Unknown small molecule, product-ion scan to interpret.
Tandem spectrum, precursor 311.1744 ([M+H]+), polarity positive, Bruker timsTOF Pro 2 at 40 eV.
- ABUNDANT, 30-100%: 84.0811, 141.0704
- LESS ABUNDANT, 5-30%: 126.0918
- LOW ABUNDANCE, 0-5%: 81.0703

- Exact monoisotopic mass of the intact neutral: 310.1681
- Which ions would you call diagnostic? 84.0811 = tetrahydropyridinium (piperidine type)
- Which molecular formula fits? C19H22N2O2
- Name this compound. 2-{1-[2-(naphthalen-1-yl)acetyl]piperidin-2-yl}acetamide
- Identify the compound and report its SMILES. NC(=O)CC1CCCCN1C(=O)Cc1cccc2ccccc12
